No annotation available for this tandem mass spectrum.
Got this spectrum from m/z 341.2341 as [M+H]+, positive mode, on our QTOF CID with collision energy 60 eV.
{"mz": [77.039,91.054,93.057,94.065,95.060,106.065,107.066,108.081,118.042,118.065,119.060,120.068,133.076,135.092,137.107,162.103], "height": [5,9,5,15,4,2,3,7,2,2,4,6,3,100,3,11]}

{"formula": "C20H28N4O", "smiles": "CCN(CC)C(=O)c1ccc(CNC2CCCc3c2cnn3C)cc1"}
